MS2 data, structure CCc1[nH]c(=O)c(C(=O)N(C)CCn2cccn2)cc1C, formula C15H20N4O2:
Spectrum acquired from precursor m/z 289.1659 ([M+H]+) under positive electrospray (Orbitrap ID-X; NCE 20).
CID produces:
126.102:26[C6H12N3+] 164.071:8[C9H10NO2+] 182.081:40 221.128:100[C12H17N2O2+] 289.166:25[C15H21N4O2+]
